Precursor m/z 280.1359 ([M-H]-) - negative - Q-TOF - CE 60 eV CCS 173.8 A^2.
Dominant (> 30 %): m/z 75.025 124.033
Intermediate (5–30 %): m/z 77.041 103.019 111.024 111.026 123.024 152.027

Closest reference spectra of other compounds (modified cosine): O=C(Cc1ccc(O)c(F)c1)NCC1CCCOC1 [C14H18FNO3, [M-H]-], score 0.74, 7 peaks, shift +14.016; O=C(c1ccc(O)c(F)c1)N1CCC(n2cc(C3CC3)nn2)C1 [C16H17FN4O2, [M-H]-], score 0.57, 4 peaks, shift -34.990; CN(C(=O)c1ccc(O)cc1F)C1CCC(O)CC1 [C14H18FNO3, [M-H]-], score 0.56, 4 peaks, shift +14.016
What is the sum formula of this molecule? C15H20FNO3
MS2 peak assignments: 124.033 C7H5FO-; 111.026 C6H4FO-; 103.019 C7H3O-
Structure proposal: CC1(C)CC(NC(=O)Cc2ccc(O)c(F)c2)CCO1
